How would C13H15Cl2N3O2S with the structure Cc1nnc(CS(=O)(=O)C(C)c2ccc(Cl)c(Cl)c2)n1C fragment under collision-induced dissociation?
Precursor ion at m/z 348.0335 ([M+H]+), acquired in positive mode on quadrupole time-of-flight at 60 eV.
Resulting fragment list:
mz:81.033 ab:8 / mz:101.039 ab:10 = C8H5+ / mz:102.046 ab:14 = C8H6+ / mz:104.026 ab:12 / mz:111.079 ab:100 / mz:137.016 ab:8 = C8H6Cl+ / mz:151.993 ab:8 / mz:183.011 ab:17
Collision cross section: 170.1
